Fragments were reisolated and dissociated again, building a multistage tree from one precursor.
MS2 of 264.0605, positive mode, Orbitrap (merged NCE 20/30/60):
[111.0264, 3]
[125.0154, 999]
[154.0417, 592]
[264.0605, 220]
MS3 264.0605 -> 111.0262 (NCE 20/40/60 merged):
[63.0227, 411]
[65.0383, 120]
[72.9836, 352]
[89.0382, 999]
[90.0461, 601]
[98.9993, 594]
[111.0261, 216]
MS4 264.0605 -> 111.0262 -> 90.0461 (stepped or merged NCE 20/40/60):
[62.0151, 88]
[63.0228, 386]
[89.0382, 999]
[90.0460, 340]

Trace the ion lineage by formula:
C14H15ClNS+ -(C8H8ClN)-> C6H7S+
What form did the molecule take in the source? [M+H]+. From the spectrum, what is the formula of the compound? C14H14ClNS. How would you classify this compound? Organoheterocyclic compounds > Thienopyridines. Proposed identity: ticlopidine. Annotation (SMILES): c1(Cl)ccccc1CN1CCc2sccc2C1.
